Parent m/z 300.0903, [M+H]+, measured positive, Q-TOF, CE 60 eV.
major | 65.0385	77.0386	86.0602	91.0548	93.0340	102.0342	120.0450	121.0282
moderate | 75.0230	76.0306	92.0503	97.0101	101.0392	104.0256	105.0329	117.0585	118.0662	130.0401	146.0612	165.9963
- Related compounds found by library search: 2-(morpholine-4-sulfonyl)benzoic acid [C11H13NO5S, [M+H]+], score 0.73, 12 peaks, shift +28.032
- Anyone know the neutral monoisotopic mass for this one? 299.0827
- Assigned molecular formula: C13H17NO5S
- What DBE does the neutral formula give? 6
- Structure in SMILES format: OC(=O)c1ccccc1S(=O)(=O)N1CCOCC1CC
